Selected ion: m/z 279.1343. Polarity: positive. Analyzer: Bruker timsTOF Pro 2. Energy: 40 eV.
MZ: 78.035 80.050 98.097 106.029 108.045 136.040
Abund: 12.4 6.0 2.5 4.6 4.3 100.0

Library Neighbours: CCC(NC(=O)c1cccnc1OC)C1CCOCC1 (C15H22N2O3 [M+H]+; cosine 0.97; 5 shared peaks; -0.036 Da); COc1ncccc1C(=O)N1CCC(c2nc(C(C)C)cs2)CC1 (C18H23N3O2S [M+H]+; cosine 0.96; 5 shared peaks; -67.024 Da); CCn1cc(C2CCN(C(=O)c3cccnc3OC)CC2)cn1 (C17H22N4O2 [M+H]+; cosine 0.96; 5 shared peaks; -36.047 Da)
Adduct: [M+H]+
Candidate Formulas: C14H18N2O4 (+1.3 ppm), C13H21F2O2P (+8.3 ppm), C14H18F4O (-8.5 ppm); 18 CHNOPSFCl formulas within 10 ppm
Formula: C14H18N2O4
Smiles: COc1ncccc1C(=O)NC1(C(=O)O)CCCCC1
Name: 1-(2-methoxypyridine-3-amido)cyclohexane-1-carboxylic acid
